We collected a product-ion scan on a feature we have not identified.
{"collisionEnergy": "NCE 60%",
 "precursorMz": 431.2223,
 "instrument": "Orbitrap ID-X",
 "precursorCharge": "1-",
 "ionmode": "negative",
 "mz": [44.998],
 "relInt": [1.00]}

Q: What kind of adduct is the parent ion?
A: [M+HCOO]-
Q: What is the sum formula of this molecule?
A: C19H34N2O4S
Q: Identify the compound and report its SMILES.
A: C1CC2(CCS1(=N)=O)CN(C(=O)C1CC(O)(CCC(C)(C)C)C1)CCO2
